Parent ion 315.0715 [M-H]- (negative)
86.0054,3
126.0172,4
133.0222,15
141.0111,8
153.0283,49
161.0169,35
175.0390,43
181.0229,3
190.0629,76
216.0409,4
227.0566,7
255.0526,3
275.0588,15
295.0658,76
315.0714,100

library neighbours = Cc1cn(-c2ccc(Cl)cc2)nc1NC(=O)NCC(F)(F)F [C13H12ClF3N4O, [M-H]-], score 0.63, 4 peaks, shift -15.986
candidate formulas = C13H15F2N2O3P (-0.2 ppm), C12H11F3N4O3 (+1.4 ppm), C8H10F2N10S (+2.9 ppm), C10H8F4N8 (-6.4 ppm); 66 CHNOPSFCl formulas within 10 ppm
formula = C12H11F3N4O3
groups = amide; methoxy; pyridine; trifluoromethyl
smiles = COc1ccc(-c2noc(CC(=O)NCC(F)(F)F)n2)cn1
instrument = Bruker timsTOF Pro 2
collision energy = 20 eV
ccs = 167.7
